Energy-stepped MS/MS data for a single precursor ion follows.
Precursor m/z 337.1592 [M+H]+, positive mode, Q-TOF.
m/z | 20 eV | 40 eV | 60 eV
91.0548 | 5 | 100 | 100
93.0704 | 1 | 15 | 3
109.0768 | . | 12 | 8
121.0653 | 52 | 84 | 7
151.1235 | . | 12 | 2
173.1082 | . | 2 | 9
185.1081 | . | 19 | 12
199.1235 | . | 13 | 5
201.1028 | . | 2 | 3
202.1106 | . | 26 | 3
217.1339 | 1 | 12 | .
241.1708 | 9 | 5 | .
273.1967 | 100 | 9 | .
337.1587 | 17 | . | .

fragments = 151.1235 C9H15N2+, 121.0653 C8H9O+, 109.0768 C6H9N2+, 93.0704 C7H9+, 91.0548 C7H7+
formula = C17H24N2O3S
smiles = CCCCn1c(S(=O)(=O)Cc2ccccc2OC)nc(C)c1C
